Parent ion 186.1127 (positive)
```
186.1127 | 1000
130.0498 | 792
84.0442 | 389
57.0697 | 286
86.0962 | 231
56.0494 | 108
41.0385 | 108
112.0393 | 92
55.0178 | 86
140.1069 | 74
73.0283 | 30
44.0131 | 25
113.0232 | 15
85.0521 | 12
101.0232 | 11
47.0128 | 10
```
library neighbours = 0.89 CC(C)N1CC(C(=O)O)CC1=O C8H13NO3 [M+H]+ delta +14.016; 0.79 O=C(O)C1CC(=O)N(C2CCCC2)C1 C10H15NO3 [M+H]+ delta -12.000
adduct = [M+H]+
candidate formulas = C9H15NO3 (+1.2 ppm)
formula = C9H15NO3
precursor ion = C9H16NO3+
fragments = 130.0498 C5H8NO3+, 112.0393 C5H6NO2+, 86.0962 C5H12N+, 84.0442 C4H6NO+, 57.0697 C4H9+, 56.0494 C3H6N+, 55.0178 C3H3O+, 41.0385 C3H5+
groups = carboxylic acid, lactam
smiles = CC(C)CN1CC(C(=O)O)CC1=O
instrument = Orbitrap ID-X, MSn scans merged into one pseudo-MS2
collision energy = merged NCE 20/30/40/60
